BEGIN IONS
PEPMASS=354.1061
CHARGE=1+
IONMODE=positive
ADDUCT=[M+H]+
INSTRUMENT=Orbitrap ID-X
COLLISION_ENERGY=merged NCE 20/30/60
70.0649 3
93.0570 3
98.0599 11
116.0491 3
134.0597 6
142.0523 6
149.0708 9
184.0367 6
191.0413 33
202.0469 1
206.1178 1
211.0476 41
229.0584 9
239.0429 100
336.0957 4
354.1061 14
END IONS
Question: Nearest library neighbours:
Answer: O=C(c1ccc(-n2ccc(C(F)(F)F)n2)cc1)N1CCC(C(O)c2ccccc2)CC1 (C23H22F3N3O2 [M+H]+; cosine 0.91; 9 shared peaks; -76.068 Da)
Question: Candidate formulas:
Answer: C16H14F3N3O3 (+0.3 ppm), C12H20ClN3O7 (-0.4 ppm), C13H19Cl2F2N5 (+0.8 ppm), C12H13F2N9S (+1.6 ppm), C13H24ClN3O2S2 (-2.9 ppm); 53 CHNOPSFCl formulas within 5 ppm
Question: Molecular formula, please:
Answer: C16H14F3N3O3
Question: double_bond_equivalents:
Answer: 10
Question: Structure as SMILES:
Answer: O=C(O)C1CCN(C(=O)c2cccc(-n3ccc(C(F)(F)F)n3)c2)C1
